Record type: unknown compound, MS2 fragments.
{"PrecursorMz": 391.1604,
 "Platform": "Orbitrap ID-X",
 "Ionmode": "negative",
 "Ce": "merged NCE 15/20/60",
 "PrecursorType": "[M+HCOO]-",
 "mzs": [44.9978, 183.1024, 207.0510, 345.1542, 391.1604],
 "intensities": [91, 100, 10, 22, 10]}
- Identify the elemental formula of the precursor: C17H27O10-
- Annotate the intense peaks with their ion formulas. 345.1542 C16H25O8-, 207.0510 C7H11O7-, 183.1024 C10H15O3-, 44.9978 CHO2-
- What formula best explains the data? C16H26O8
- Anyone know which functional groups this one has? ester, alcohol, glycoside
- Connectivity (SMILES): CC(=CCO)CCC=C(C)C(=O)OC1OC(CO)C(O)C(O)C1O
- Substance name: [(2S,3R,4S,5S,6R)-3,4,5-trihydroxy-6-(hydroxymethyl)oxan-2-yl] (2E,6E)-8-hydroxy-2,6-dimethylocta-2,6-dienoate
- Taxa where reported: Radermachera sinica, Penstemon virens
